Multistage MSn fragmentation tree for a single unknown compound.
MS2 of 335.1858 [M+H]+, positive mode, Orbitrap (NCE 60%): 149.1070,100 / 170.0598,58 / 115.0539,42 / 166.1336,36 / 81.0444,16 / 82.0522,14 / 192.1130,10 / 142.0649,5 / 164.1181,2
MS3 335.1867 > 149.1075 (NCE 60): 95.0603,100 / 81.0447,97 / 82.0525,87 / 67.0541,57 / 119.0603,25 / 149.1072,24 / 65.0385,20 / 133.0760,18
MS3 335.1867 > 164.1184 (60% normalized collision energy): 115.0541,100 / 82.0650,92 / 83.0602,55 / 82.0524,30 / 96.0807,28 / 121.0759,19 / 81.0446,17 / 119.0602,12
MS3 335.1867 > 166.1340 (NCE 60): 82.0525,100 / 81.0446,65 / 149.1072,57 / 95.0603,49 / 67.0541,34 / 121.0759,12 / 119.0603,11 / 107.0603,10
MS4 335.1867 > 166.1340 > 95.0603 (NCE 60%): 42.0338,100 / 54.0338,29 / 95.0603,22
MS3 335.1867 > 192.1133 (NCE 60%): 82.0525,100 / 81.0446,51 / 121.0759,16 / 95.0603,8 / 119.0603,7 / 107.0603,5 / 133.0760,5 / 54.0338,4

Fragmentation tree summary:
C20H23N4O+ -(C11H10N2O)-> C9H13N2+
C20H23N4O+ -(C11H9NO)-> C9H14N3+
C20H23N4O+ -(C11H7NO)-> C9H16N3+ -(C4H9N)-> C5H7N2+
C20H23N4O+ -(C10H9N)-> C10H14N3O+
FORMULA: C20H22N4O
NAME: 4-[(1H-imidazol-2-yl)methyl]-1-(5-phenyl-1H-pyrrole-2-carbonyl)piperidine
SMILES: O=C(c1ccc(-c2ccccc2)[nH]1)N1CCC(Cc2ncc[nH]2)CC1
